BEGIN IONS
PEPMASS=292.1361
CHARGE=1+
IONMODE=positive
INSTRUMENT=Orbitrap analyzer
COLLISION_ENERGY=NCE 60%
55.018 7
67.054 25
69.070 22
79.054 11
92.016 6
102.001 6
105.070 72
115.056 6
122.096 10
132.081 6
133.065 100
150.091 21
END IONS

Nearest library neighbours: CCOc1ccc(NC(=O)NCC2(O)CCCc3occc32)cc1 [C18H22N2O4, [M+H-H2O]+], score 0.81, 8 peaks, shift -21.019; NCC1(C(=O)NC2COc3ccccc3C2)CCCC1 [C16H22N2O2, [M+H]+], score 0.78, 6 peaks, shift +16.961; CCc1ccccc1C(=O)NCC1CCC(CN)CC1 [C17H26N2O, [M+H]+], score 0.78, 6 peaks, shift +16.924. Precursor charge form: [M+H-H2O]+. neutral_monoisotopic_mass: 309.1399. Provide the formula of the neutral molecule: C16H23NO3S. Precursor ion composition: C16H22NO2S+. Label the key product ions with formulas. 150.091 C9H12NO+, 133.065 C9H9O+, 105.070 C8H9+, 69.070 C5H9+, 67.054 C5H7+. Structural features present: amide; alcohol; thioether; furan. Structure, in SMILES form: O=C(CSC1CCCC1)NCC1(O)CCCc2occc21.
